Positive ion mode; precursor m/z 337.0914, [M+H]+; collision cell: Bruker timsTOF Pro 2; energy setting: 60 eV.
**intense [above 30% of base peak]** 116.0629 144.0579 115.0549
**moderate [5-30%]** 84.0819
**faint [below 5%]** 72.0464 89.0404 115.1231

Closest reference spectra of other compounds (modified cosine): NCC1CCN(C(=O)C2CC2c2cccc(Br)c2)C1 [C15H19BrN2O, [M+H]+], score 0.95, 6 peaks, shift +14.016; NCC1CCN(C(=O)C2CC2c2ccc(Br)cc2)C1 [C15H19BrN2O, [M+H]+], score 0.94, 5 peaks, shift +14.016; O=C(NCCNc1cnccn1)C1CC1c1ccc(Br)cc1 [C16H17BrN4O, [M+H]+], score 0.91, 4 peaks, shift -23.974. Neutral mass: 336.0837. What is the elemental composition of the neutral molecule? C16H21BrN2O. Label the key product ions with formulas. 144.0579 C10H8O+, 116.0629 C9H8+, 115.0549 C9H7+, 89.0404 C7H5+, 84.0819 C5H10N+, 72.0464 C3H6NO+. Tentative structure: CNCC1CCN(C(=O)C2CC2c2ccc(Br)cc2)C1. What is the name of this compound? ({1-[2-(4-bromophenyl)cyclopropanecarbonyl]pyrrolidin-3-yl}methyl)(methyl)amine.
